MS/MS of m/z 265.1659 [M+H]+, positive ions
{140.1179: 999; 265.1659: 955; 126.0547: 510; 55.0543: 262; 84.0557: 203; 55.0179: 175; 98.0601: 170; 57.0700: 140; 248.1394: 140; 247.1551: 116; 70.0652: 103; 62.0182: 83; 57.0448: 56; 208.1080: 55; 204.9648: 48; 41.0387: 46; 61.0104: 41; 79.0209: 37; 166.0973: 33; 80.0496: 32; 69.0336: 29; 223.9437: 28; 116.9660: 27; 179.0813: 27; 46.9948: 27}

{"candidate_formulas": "C13H20N4O2 (0.0 ppm), C13H28OS2 (+1.8 ppm), C8H21ClN8 (+3.2 ppm), C10H21FN4O3 (-4.3 ppm)", "formula": "C13H20N4O2", "precursor_ion": "C13H21N4O2+", "smiles": "CC(C)Cn1cc(NC(=O)C2CCNC(=O)C2)cn1", "instrument": "Orbitrap ID-X", "collision_energy": "NCE 15/20/30/60 merged"}
